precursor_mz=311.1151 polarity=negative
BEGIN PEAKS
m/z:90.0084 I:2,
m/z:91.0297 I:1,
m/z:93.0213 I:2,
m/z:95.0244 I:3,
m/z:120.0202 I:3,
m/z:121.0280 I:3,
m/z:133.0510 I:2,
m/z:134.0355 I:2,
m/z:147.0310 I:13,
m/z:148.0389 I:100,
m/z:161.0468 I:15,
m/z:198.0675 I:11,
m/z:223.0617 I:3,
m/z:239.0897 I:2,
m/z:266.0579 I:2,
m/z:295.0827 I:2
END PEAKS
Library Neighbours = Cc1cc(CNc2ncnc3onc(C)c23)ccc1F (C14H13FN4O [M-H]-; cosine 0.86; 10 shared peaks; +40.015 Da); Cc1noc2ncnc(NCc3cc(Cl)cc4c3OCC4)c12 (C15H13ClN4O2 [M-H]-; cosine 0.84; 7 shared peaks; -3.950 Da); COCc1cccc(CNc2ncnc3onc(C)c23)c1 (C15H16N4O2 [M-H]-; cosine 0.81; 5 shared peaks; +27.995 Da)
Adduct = [M-H]-
Formula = C16H16N4O3
Precursor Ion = C16H15N4O3-
Fragments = 161.0468 C7H5N4O-, 148.0389 C8H6NO2-, 147.0310 C6H3N4O-
Rdbe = 11
Smiles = CCOC(=O)c1ccc(CNc2ncnc3onc(C)c23)cc1
Name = ethyl 4-[({3-methyl-[1,2]oxazolo[5,4-d]pyrimidin-4-yl}amino)methyl]benzoate
Instrument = Bruker timsTOF Pro 2
Collision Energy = 40 eV
Ccs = 191.0
